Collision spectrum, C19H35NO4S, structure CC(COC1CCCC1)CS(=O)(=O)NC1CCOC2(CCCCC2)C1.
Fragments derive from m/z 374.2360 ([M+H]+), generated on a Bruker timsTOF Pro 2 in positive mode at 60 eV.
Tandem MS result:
137.0277 : 14% [C4H9O3S+]; 136.0439 : 8% [C4H10NO2S+]; 135.1174 : 13% [C10H15+]; 109.1020 : 25% [C8H13+]
107.0864 : 54% [C8H11+]; 105.0708 : 7% [C8H9+]; 93.0704 : 100% [C7H9+]; 91.0548 : 52% [C7H7+]
81.0707 : 70% [C6H9+]; 79.0547 : 92% [C6H7+]; 77.0395 : 56% [C6H5+]; 74.0607 : 13% [C3H8NO+]
73.0656 : 8% [C4H9O+]; 71.0499 : 6% [C4H7O+]; 67.0550 : 45% [C5H7+]; 65.0397 : 6% [C5H5+]
Ion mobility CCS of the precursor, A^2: 195.9
